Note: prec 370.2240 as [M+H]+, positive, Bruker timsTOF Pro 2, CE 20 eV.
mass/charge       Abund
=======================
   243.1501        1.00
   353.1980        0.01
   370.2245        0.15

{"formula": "C20H27N5O2", "precursor_ion": "C20H28N5O2+", "fragments": "243.1501 C15H19N2O+", "smiles": "CC(C)n1c(C2C(C3CC3)CCN2Cc2ccc(C(N)=O)cc2)n[nH]c1=O"}
